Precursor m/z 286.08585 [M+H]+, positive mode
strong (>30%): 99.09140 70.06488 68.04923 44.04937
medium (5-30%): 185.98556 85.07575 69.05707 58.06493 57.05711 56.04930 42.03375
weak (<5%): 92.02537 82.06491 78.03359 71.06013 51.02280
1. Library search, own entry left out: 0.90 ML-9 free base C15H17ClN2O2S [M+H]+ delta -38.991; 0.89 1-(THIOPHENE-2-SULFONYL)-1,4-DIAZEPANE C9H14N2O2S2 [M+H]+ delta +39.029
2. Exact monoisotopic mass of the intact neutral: 285.0783
3. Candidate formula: C11H15N3O4S
4. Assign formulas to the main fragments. 99.09140 C5H11N2+, 70.06488 C4H8N+, 68.04923 C4H6N+
5. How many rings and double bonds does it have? 6
6. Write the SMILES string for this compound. O=[N+]([O-])c1ccccc1S(=O)(=O)N1CCCNCC1
7. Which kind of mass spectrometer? Orbitrap ID-X
8. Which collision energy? NCE 60%
